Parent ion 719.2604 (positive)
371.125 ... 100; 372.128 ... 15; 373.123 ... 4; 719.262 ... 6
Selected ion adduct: [2M+Na]+
Empirical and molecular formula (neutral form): C17H21ClN4O2
Double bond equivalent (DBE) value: 9
Which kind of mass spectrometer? Bruker timsTOF Pro 2
Which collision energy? 20 eV
CCS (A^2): 255.2
